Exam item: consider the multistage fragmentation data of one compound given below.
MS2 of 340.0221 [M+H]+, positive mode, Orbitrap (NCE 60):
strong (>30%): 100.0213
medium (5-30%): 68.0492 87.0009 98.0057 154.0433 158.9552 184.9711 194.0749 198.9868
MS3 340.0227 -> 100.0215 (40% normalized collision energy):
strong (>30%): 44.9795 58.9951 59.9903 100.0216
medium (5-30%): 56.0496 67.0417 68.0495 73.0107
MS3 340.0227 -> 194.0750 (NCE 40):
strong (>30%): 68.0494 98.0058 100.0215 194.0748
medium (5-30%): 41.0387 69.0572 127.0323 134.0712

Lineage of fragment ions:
C12H15BrN5S+ -(C3H3BrN2)-> C9H12N3S+
1. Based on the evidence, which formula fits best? C12H14BrN5S
2. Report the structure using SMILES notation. Brc1cnn(CC2CN(c3nc(C4CC4)ns3)C2)c1
